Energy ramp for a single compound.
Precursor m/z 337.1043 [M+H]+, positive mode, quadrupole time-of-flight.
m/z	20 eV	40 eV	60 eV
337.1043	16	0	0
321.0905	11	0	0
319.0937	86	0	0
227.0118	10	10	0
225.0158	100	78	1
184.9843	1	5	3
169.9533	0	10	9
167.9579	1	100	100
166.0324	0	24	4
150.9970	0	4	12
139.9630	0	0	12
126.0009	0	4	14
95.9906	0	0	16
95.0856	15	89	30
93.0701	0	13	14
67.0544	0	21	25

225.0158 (C9H9N2OS2+) rules the low-energy spectrum, and 167.9579 (C6H2NOS2+) rules the high-energy one.
Question: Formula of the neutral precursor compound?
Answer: C16H20N2O2S2
Question: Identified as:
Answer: 2-{[(1-hydroxycyclohexyl)methyl]sulfanyl}-3-(prop-2-en-1-yl)-3H,4H-thieno[2,3-d]pyrimidin-4-one
Question: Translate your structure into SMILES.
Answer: C=CCn1c(SCC2(O)CCCCC2)nc2sccc2c1=O
